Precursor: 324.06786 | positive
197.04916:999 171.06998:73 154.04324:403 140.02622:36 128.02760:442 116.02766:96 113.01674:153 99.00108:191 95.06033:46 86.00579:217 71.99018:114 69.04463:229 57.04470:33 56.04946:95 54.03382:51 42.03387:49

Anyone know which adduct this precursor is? [M+H]+. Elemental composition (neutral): C13H14ClN5OS. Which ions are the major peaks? 197.04916 C7H9N4OS+; 154.04324 C6H8N3S+; 128.02760 C4H6N3S+; 116.02766 C3H6N3S+; 113.01674 C4H5N2S+; 99.00108 C3H3N2S+; 69.04463 C3H5N2+; 56.04946 C3H6N+. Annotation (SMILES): Cc1nnc(N2CC(NC(=O)Nc3cccc(Cl)c3)C2)s1. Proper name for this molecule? 1-(3-Chlorophenyl)-3-[1-(5-methyl-1,3,4-thiadiazol-2-yl)azetidin-3-yl]urea. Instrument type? Orbitrap ID-X. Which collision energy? 60% (normalized).
